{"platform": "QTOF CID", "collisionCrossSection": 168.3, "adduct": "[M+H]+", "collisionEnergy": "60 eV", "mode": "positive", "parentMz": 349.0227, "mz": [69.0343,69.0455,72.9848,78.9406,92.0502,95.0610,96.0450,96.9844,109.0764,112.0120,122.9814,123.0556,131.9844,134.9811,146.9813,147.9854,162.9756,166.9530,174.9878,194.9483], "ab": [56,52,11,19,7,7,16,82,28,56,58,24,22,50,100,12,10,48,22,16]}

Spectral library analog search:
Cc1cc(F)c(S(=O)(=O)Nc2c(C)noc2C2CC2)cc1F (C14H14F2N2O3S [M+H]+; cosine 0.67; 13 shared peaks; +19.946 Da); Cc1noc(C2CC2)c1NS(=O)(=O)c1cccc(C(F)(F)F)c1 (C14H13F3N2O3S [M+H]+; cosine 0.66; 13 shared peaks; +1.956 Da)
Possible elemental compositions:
C13H11ClF2N2O3S (+2.1 ppm), C12H16Cl2F2O3S (-3.2 ppm), C14H6F2N4O3S (+7.3 ppm), C11H13N2O7PS (-7.7 ppm); 148 CHNOPSFCl formulas within 10 ppm
Give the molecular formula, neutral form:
C13H11ClF2N2O3S
Which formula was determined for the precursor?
C13H12ClF2N2O3S+
SMILES:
Cc1noc(C2CC2)c1NS(=O)(=O)c1c(Cl)ccc(F)c1F
Structure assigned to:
6-chloro-N-(5-cyclopropyl-3-methyl-1,2-oxazol-4-yl)-2,3-difluorobenzene-1-sulfonamide
